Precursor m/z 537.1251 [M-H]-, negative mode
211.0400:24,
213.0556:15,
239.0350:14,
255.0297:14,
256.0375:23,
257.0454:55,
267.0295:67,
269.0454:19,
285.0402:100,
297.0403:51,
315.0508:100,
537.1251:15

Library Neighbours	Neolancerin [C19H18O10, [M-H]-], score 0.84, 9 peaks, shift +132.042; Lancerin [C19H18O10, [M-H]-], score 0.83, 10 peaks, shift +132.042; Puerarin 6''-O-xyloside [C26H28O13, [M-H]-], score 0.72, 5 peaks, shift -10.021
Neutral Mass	538.1323
Formula	C24H26O14
Class	Organoheterocyclic compounds / Benzopyrans
Np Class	Shikimates and Phenylpropanoids > Xanthones
Smiles	O=c1c2cc(O)ccc2oc2cc(O)c(C3OC(CO)C(O)C(O)C3OC3OCC(O)(CO)C3O)c(O)c12
Name	Sibiricaxanthone B
Instrument	Orbitrap ID-X, MSn scans merged into one pseudo-MS2
Collision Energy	NCE 20/40/45/60 merged
